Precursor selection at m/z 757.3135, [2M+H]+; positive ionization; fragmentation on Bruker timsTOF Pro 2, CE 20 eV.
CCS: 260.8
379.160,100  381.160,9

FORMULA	C18H23FN4O2S
